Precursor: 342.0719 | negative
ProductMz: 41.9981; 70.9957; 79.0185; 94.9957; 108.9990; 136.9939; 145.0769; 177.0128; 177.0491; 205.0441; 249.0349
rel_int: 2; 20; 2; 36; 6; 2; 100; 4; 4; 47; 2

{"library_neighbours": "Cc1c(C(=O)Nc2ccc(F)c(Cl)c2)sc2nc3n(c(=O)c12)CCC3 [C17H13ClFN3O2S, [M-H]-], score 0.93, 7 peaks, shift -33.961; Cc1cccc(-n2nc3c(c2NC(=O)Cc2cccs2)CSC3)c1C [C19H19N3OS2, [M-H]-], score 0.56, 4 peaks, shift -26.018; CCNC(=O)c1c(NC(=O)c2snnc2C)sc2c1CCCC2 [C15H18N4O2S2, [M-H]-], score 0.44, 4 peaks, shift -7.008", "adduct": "[M-H]-", "candidate_formulas": "C17H14FN3O2S (+0.3 ppm), C15H8F3N7 (-0.4 ppm), C16H16ClF2NO3 (+1.5 ppm), C11H17Cl2F2N5O (+3.9 ppm), C10H17ClF2N5O2P (+4.5 ppm); 45 CHNOPSFCl formulas within 5 ppm", "formula": "C17H14FN3O2S", "fragments": "205.0441 C10H9N2OS-, 177.0491 C9H9N2S-, 177.0128 C8H5N2OS-", "groups": "amide; benzene ring; thiophene; pyrimidine; aryl fluoride", "smiles": "Cc1c(C(=O)Nc2ccc(F)cc2)sc2nc3n(c(=O)c12)CCC3", "instrument": "Orbitrap ID-X", "collision_energy": "60% (normalized)"}
